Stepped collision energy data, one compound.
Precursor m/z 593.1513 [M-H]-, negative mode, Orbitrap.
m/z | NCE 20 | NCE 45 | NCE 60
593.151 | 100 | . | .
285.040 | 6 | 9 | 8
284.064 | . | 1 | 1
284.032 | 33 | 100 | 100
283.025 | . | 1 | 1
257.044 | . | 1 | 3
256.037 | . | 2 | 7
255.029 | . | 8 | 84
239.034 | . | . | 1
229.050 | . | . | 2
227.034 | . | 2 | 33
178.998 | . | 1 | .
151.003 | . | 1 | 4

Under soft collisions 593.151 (C27H29O15-) leads; under hard collisions 284.032 (C15H8O6-) leads.
1. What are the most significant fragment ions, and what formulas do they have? 284.032 C15H8O6-; 255.029 C14H7O5-
2. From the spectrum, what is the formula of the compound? C27H30O15
3. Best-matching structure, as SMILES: CC1OC(OC2C(Oc3c(-c4ccc(O)cc4)oc4cc(O)cc(O)c4c3=O)OC(CO)C(O)C2O)C(O)C(O)C1O
4. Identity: Kaempferol-3-glucorhamnoside
5. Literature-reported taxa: Ginkgo biloba, Clitoria ternatea, Allium ursinum, Mallotus metcalfianus and 8 more
